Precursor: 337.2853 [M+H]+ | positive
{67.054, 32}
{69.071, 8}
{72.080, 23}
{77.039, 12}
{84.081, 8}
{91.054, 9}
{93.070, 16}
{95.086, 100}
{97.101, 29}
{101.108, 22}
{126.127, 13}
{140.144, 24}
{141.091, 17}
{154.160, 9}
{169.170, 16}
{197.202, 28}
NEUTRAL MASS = 336.2777
CANDIDATE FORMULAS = C20H36N2O2 (+1.0 ppm), C17H37FN2O3 (-2.4 ppm), C18H35F3N2 (+8.3 ppm); 8 CHNOPSFCl formulas within 10 ppm
FORMULA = C20H36N2O2
SMILES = CCC1CC(C(=O)N2CCCN(CC3CCCCC3)CC2)CCO1
INSTRUMENT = Bruker timsTOF Pro 2
COLLISION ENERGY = 60 eV
CCS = 187.4
